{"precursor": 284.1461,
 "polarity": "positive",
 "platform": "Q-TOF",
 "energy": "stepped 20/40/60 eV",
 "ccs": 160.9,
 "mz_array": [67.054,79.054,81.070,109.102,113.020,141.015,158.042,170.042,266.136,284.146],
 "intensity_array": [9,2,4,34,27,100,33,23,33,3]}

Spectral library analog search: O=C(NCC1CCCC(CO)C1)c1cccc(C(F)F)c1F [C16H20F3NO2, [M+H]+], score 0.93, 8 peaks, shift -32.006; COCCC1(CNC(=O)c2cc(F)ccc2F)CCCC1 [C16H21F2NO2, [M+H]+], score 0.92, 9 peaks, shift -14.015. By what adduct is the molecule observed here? [M+H]+. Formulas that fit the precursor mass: C15H19F2NO2 (+1.5 ppm), C10H20ClF2N5 (+4.6 ppm), C8H22N5O4P (-7.5 ppm); 17 CHNOPSFCl formulas within 10 ppm. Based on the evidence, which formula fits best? C15H19F2NO2. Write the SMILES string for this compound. CC1(CNC(=O)c2cccc(F)c2F)CCCCC1O.
